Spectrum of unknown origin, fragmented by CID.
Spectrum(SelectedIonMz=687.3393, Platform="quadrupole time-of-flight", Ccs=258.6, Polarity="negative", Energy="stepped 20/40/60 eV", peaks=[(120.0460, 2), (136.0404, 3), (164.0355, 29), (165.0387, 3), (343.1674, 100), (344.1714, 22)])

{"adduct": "[2M-H]-", "formula": "C19H24N2O4", "smiles": "COc1c(C)cc(CN(C)C(=O)Cn2c(C)cc(O)cc2=O)cc1C"}
